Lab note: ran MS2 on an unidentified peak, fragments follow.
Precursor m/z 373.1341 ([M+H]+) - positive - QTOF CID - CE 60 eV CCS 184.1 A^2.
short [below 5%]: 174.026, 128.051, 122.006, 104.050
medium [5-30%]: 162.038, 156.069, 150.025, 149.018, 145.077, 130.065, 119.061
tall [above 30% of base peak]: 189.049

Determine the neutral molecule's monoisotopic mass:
372.1256
Assign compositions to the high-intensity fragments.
189.049 C10H9N2S+, 174.026 C9H6N2S+, 119.061 C7H7N2+
Write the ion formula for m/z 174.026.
C9H6N2S+
Which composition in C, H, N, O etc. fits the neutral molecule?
C18H20N4O3S
What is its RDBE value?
11
What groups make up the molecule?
amide; benzene ring; thiazole
Q: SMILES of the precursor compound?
n1c(Cn2c(C(C)(C)C)noc2=O)csc1N(C(C)=O)c1ccccc1
